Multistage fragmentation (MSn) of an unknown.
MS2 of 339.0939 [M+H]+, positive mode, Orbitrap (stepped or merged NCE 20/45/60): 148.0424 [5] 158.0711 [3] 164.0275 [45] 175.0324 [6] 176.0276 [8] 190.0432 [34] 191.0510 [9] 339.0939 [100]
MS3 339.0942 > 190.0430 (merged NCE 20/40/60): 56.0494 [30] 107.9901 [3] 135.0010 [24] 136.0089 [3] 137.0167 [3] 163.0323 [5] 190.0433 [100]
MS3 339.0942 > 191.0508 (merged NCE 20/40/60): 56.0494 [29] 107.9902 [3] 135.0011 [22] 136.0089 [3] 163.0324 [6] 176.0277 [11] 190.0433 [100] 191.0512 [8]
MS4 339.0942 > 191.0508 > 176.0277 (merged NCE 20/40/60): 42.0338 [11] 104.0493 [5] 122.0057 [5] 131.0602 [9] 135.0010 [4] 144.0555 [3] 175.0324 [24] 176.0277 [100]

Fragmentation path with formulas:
C14H19N4O2S2+ -(C5H11NO2S)-> C9H8N3S+
C14H19N4O2S2+ -(C5H10NO2S)-> C9H9N3S+ -(CH3)-> C8H6N3S+
formula: C14H18N4O2S2
smiles: CN(CC1CN(c2ncnc3ccsc23)C1)S(=O)(=O)C1CC1
